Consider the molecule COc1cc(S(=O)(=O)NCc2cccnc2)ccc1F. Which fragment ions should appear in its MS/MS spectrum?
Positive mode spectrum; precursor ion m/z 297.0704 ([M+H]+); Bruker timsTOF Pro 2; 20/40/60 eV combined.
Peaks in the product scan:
```
297.071; 100
107.061; 51
79.042; 41
80.049; 15
92.050; 7
93.057; 4
```
CCS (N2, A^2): 169.6
